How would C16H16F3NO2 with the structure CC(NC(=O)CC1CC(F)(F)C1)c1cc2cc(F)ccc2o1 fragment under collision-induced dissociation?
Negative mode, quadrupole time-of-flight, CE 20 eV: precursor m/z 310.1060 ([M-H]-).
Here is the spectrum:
DOMINANT [above 30% of base peak]	65.041; 204.048; 290.100; 310.106
INTERMEDIATE [5-30%]	85.047; 146.060; 178.066
MINOR [below 5%]	135.024; 135.026; 137.041; 178.070
Ion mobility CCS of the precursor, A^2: 173.2
